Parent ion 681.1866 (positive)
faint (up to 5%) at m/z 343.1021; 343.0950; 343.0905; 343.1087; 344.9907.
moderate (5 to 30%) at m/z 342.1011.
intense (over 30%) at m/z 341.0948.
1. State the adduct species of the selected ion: [2M+H]+
2. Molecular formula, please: C15H17FN2O4S
3. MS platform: Bruker timsTOF Pro 2
4. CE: 20 eV
